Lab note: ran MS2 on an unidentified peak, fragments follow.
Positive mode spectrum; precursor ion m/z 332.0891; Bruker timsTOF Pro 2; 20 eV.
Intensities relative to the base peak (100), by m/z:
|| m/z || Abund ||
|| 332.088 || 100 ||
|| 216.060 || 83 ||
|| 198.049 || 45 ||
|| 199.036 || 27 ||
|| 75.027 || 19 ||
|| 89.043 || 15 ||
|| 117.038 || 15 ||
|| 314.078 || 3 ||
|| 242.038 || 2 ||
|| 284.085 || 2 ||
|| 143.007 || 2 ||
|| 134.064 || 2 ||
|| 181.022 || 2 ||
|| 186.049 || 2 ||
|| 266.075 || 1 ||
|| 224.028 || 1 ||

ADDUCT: [M+H]+
NEUTRAL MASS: 331.0809
PRECURSOR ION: C15H20ClFNO2S+
FRAGMENTS: 216.060 C10H12ClFNO+; 198.049 C10H10ClFN+; 75.027 C3H7S+
FORMULA: C15H19ClFNO2S
RDBE: 6
GROUPS: amide, thioether, benzene ring, aryl fluoride, aryl chloride
SMILES: CSC(C)CC(=O)NC1CCOC1c1ccc(Cl)c(F)c1
